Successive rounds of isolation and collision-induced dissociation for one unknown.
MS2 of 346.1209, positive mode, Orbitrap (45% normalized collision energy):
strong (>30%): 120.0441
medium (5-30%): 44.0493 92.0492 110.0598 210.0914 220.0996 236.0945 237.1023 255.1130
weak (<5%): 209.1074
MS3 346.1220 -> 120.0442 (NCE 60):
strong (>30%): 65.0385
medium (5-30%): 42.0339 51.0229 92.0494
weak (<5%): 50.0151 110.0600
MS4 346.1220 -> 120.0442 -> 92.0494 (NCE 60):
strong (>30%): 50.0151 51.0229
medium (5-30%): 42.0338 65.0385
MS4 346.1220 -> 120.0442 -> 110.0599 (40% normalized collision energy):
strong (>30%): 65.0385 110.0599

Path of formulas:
C17H20N3O3S+ -(C10H14N2O2S)-> C7H6NO+ -(CO)-> C6H6N+
ADDUCT	[M+H]+
FORMULA	C17H19N3O3S
NAME	N,N-dimethyl-1-(6-methylpyridine-3-carbonyl)-2,3-dihydro-1H-indole-6-sulfonamide
SMILES	Cc1ccc(C(=O)N2CCc3ccc(S(=O)(=O)N(C)C)cc32)cn1
